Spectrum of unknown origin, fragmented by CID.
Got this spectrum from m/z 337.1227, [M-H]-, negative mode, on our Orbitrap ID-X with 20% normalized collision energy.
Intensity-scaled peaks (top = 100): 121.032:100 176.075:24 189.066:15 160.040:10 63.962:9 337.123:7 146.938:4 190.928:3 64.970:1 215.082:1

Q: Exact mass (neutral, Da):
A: 338.1300
Q: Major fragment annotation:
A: 189.066 C10H9N2O2-; 176.075 C7H14NO2S-; 121.032 C4H9O2S-
Q: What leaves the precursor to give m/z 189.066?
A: C6H12O2S
Q: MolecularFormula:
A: C16H22N2O4S
Q: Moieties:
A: amide; sulfone; benzene ring
Q: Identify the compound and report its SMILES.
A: N1(C(=O)CNC(=O)c2ccccc2)CC(S(=O)(=O)CC(C)C)C1
